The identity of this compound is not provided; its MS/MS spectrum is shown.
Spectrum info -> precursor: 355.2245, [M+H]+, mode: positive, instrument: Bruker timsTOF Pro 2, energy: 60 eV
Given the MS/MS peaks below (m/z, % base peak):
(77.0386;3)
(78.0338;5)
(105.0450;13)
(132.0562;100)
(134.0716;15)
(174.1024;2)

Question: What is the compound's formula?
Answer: C19H26N6O
Question: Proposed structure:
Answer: c1(CNC2CCCOC2c2cnn(C)c2)cnc2c(cnn2C(C)C)c1
